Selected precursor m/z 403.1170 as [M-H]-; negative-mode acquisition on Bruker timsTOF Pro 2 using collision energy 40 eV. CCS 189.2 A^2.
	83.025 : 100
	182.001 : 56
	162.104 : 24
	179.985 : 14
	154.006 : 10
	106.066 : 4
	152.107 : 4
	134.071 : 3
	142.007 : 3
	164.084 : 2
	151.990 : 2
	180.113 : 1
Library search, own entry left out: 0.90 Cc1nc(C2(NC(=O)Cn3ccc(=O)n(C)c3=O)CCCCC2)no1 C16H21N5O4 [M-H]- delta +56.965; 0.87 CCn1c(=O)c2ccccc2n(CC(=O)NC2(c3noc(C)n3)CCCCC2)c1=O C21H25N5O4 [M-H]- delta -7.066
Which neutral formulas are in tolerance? C19H21ClN4O4 (-2.1 ppm), C10H23ClFN8O4P (-2.4 ppm), C20H18F6O2 (+7.9 ppm), C17H26Cl2N4OS (+9.5 ppm); 186 CHNOPSFCl formulas within 10 ppm
Elemental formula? C19H21ClN4O4
Deduce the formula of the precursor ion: C19H20ClN4O4-
Major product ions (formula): 182.001 C8H5ClNO2-; 162.104 C9H12N3-; 83.025 C3H3N2O-
Present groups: amide; lactam; benzene ring; aryl chloride
Best-matching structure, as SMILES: Cc1nc(C2(NC(=O)CN3C(=O)COc4ccc(Cl)cc43)CCCCC2)no1
